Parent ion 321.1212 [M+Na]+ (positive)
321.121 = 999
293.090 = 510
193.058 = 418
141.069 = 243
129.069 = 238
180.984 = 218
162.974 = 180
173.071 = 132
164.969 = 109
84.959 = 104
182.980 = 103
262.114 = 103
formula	C17H18N2O3
fragments	293.090 C15H14N2NaO3+, 193.058 C7H10N2NaO3+, 129.069 C10H9+
rdbe	10
groups	amide, benzene ring, pyrrolidine
smiles	Cc1cc(COCC(=O)N2C3CCC2c2ccccc23)no1
name	1-{11-azatricyclo[6.2.1.0,2,7]undeca-2,4,6-trien-11-yl}-2-[(5-methyl-1,2-oxazol-3-yl)methoxy]ethan-1-one
instrument	Orbitrap ID-X
collision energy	NCE 30
